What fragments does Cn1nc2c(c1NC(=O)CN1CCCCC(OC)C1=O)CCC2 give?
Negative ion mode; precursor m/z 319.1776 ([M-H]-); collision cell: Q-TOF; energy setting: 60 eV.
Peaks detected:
strong (>30%): 121.064 134.073 136.089
medium (5-30%): 92.050 107.062 193.109
weak (<5%): 83.051 108.058 148.051 176.082
CCS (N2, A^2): 183.9
